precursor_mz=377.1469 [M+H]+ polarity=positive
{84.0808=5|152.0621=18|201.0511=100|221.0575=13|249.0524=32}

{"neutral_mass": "376.1399", "candidate_formulas": "C19H30Cl2OS (+0.5 ppm), C20H19F3N2O2 (-0.6 ppm), C14H27ClF2N2O3S (-0.7 ppm), C23H18F2N2O (+2.4 ppm), C23H21FN2S (-3.5 ppm); 54 CHNOPSFCl formulas within 5 ppm", "formula": "C20H19F3N2O2", "precursor_ion": "C20H20F3N2O2+", "fragments": "249.0524 C14H8F3O+; 201.0511 C13H7F2+; 152.0621 C12H8+", "groups": "amide; lactam; benzene ring; trifluoromethyl", "smiles": "O=C(NC1CCCCNC1=O)c1ccccc1-c1ccc(C(F)(F)F)cc1", "instrument": "Orbitrap ID-X", "collision_energy": "NCE 60"}
